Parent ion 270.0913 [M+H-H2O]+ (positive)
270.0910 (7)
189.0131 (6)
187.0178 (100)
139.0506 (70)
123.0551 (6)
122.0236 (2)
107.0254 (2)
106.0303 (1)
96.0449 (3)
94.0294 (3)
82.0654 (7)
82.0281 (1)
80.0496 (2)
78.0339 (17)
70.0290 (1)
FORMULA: C11H17N3O4S
FRAGMENTS: 187.0178 C6H7N2O3S+, 123.0551 C6H7N2O+, 82.0654 C5H8N+, 78.0339 C5H4N+
SMILES: Cn1cc(S(=O)(=O)N2CCC(C)(O)C2)cc1C(N)=O
INSTRUMENT: Bruker timsTOF Pro 2
COLLISION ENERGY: stepped 20/40/60 eV
CCS: 159.7
